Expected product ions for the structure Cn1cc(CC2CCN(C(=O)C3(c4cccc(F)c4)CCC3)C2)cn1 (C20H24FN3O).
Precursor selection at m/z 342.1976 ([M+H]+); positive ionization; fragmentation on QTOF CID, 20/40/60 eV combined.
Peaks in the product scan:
- above 30% of base peak: 109.045 [C7H6F+] / 121.045 [C8H6F+] / 149.077 [C10H10F+] / 342.198 [C20H25FN3O+]
- 5-30%: 95.061 [C5H7N2+] / 101.039 [C8H5+] / 103.054 [C8H7+] / 123.061 [C8H8F+] / 135.061 [C9H8F+] / 164.119 [C9H14N3+] / 166.134 [C9H16N3+] / 286.172 [C17H21FN3+] / 314.166 [C18H21FN3O+]
- below 5%: 115.055 [C9H7+] / 129.070 [C10H9+] / 133.045 [C9H6F+] / 134.053 [C9H7F+] / 147.061 [C10H8F+] / 149.040 [C9H6FO+] / 151.056 [C9H8FO+]
CCS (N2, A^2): 173.9
